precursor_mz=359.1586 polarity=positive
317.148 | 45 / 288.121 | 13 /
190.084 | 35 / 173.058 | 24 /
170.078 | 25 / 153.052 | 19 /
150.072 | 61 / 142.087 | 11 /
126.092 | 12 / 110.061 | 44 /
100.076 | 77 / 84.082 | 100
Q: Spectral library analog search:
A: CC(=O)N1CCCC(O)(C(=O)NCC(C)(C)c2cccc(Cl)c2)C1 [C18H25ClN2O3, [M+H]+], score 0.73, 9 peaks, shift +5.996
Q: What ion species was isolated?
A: [M+H]+
Q: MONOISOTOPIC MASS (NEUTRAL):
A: 358.1504
Q: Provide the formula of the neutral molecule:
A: C17H21F3N2O3
Q: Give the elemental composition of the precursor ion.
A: C17H22F3N2O3+
Q: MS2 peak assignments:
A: 150.072 C9H9FN+, 100.076 C5H10NO+, 84.082 C5H10N+
Q: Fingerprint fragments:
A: 84.082 = tetrahydropyridinium (piperidine type)
Q: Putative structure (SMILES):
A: CC(=O)N1CCCC(O)(C(=O)NCCc2ccccc2C(F)(F)F)C1
Q: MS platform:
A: Bruker timsTOF Pro 2
Q: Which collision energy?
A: 40 eV
Q: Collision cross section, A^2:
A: 174.3
